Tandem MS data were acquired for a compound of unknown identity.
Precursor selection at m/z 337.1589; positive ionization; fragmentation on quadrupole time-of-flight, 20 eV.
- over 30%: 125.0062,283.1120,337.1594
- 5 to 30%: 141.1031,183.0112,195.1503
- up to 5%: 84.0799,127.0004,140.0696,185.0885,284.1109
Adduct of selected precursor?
[M+H]+
What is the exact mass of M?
336.1508
Any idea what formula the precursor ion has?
C17H25N2O3S+
Main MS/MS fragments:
283.1120 C13H19N2O3S+; 141.1031 C7H13N2O+; 125.0062 C6H5OS+
Write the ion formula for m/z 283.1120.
C13H19N2O3S+
Going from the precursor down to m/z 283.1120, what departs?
C4H6
Motif-indicating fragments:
84.0799 = tetrahydropyridinium (piperidine type)
Proposed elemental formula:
C17H24N2O3S
What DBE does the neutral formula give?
7
Which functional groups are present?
amide; piperidine; thiophene
SMILES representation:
Cc1ccc(C(=O)NC2CCN(C(=O)COCC3CC3)CC2)s1
